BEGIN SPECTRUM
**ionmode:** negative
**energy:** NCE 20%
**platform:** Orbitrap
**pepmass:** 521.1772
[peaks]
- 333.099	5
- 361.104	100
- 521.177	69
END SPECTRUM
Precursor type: [M-H]-
Q: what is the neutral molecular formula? C23H28F2N6O4S
Assigned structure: CCCSc1nc(NC2CC2c2ccc(F)c(F)c2)c2nnn(C3CC(OCCO)C(O)C3O)c2n1
Which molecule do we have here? Ticagrelor
